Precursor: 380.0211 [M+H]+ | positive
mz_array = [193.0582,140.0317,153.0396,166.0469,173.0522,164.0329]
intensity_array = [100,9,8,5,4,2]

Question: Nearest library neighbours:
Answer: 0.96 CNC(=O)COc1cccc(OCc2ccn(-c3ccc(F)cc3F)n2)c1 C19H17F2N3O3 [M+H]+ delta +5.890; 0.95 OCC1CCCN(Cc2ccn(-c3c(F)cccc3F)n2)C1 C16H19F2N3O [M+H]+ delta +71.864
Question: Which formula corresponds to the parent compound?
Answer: C16H12BrF2N3O
Question: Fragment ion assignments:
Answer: 193.0582 C10H7F2N2+
Question: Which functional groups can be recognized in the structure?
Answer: benzene ring; pyridine; pyrazole; aryl fluoride; aryl bromide
Question: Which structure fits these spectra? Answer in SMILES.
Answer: Cc1cc(Br)cn(Cc2ccn(-c3c(F)cccc3F)n2)c1=O
Question: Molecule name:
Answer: 5-bromo-1-{[1-(2,6-difluorophenyl)-1H-pyrazol-3-yl]methyl}-3-methyl-1,2-dihydropyridin-2-one
Question: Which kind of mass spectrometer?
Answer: Bruker timsTOF Pro 2
Question: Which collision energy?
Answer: 40 eV
Question: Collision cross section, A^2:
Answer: 173.2
